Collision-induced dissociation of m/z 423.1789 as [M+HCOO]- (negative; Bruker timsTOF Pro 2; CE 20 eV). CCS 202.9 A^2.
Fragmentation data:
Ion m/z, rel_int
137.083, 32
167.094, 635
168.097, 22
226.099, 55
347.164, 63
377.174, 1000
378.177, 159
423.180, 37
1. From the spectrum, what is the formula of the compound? C20H22N6O2
2. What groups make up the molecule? urea; benzene ring; pyridine
3. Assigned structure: O=C(NCc1ccc(-c2ccncc2)cc1)NCc1nnc2n1CCOCC2
